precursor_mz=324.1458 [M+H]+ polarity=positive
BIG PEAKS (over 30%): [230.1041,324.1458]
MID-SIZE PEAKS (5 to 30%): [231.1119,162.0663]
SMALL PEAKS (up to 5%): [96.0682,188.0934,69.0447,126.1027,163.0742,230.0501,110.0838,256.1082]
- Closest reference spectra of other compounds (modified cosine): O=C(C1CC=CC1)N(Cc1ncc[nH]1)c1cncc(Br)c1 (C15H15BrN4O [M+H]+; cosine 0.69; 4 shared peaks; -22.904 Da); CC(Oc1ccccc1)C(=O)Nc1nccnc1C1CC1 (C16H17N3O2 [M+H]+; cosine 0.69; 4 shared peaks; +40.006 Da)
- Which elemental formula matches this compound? C17H17N5O2
- What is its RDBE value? 12
- Please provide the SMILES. N#Cc1nc(COc2ccccc2)oc1NCCCn1ccnc1
- MS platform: Orbitrap ID-X
- Energy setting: NCE 20%
